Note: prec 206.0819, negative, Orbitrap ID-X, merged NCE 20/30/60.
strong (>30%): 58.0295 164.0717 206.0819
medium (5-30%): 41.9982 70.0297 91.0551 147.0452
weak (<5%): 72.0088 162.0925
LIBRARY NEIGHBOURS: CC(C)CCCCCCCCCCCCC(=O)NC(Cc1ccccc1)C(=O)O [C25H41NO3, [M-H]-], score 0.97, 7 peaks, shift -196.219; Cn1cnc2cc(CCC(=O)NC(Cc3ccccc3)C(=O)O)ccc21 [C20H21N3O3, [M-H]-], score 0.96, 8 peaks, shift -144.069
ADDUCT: [M-H]-
CANDIDATE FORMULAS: C9H15F2NS (-0.7 ppm), C11H13NO3 (-1.8 ppm), C6H14ClN5O (+2.4 ppm), C5H14N5O2P (+3.2 ppm)
FORMULA: C11H13NO3
FRAGMENTS: 164.0717 C9H10NO2-; 147.0452 C9H7O2-; 91.0551 C7H7-; 58.0295 C2H4NO-; 41.9982 CNO-
CLASS: Amino acids, peptides, and analogues
GROUPS: carboxylic acid, amide, benzene ring
NAME: N-Acetyl-DL-phenylalanine
SMILES: c1(CC(NC(C)=O)C(=O)O)ccccc1
REPORTED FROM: Caenorhabditis elegans
